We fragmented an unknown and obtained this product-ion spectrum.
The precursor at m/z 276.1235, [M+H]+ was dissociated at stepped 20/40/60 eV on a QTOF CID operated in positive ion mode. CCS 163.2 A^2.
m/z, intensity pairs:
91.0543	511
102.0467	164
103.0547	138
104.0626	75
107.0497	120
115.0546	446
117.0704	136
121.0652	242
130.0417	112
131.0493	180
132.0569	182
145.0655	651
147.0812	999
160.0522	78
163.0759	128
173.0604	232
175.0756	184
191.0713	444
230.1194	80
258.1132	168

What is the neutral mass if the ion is [M+H]+? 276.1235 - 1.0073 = 275.1162 Da.
Exam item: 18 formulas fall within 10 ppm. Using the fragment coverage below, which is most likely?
C15H17NO4 +1.7 ppm, 100%
C9H18N5O3P +5.4 ppm, 87%
C8H14FN7O3 +7.3 ppm, 98%
C13H14FN5O -7.3 ppm, 79%
C15H18ClN3 -9.8 ppm, 75%
Candidate C15H17NO4 preferred (+1.7 ppm, RDBE 8); candidates such as C8H14FN7O3 achieve the same coverage only with more heteroatom kinds.
Fragment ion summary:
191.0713 C11H11O3+, loss of C4H7NO
173.0604 C11H9O2+, loss of C4H9NO2
147.0812 C10H11O+, loss of C5H7NO3
145.0655 C10H9O+, loss of C5H9NO3
121.0652 C8H9O+, loss of C7H9NO3
115.0546 C9H7+, loss of C6H11NO4
91.0543 C7H7+, loss of C8H11NO4; benzyl/tropylium
Fragment-to-structure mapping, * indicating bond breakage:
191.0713 *CC(C(=O)O)C(*)c1ccc(OC)cc1
121.0652 *C(*)c1ccc(OC)cc1
With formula C15H17NO4, the structure that explains the spectrum is COc1ccc(C2C(C(=O)O)CC(=O)N2C2CC2)cc1.
